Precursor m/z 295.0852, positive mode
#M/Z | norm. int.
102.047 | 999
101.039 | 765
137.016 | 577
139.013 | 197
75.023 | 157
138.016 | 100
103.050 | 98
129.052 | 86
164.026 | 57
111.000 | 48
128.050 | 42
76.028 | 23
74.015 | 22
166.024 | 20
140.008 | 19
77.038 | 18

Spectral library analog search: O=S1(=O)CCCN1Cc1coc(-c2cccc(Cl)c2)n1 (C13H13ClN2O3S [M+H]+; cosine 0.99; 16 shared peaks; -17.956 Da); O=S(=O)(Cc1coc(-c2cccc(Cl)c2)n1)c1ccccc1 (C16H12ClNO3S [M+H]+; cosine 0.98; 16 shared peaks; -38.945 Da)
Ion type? [M+H]+
Anyone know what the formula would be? C14H15ClN2O3
Precursor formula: C14H16ClN2O3+
Annotation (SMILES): CC(C(=O)O)N(C)Cc1coc(-c2cccc(Cl)c2)n1
Which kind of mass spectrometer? Bruker timsTOF Pro 2
Collision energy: 60 eV
Collision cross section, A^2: 169.8
